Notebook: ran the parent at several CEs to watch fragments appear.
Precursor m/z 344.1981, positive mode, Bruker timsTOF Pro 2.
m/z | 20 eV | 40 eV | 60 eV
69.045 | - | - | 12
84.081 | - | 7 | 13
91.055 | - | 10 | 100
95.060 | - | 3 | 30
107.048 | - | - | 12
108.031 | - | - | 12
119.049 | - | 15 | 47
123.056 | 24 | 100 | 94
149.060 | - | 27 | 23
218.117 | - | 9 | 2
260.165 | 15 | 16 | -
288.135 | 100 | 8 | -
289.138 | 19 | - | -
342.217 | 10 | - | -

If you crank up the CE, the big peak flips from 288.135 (C15H18N3O3+) to 91.055 (C7H7+).
Question: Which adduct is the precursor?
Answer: [M+H]+
Question: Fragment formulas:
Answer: 288.135 C15H18N3O3+, 149.060 C9H9O2+, 123.056 C6H7N2O+, 119.049 C8H7O+, 107.048 C7H7O+, 95.060 C5H7N2+, 91.055 C7H7+
Question: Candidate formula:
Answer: C19H25N3O3
Question: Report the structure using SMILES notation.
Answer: c12ccc(CCNC(=O)c3cnn(C(C)(C)C)c3CC)cc1OCO2
Question: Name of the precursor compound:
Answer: N-[2-(1,3-dioxaindan-5-yl)ethyl]-1-tert-butyl-5-ethyl-1H-pyrazole-4-carboxamide
